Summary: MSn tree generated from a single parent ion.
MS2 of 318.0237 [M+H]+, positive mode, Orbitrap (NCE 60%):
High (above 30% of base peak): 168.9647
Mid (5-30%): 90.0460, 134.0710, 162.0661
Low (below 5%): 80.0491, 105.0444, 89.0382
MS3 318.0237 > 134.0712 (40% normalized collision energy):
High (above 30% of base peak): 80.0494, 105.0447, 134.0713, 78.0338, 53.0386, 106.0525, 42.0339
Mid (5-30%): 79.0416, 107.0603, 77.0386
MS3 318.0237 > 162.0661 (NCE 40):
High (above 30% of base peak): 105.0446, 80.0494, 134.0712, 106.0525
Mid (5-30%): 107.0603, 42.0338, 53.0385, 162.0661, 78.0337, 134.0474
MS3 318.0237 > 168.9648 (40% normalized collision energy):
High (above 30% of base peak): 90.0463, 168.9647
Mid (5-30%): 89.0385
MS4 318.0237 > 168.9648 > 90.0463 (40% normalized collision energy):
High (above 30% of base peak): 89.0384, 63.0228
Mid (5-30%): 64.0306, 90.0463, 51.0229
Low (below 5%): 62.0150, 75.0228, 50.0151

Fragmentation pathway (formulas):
C14H13BrN3O+ -(C7H5BrO)-> C7H8N3+
C14H13BrN3O+ -(C6H5Br)-> C8H8N3O+
C14H13BrN3O+ -(C7H7N3O)-> C7H6Br+ -(Br)-> C7H6+
Question: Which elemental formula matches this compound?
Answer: C14H12BrN3O
Question: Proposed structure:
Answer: Brc1ccc(CNc2cc(-c3ccco3)[nH]n2)cc1
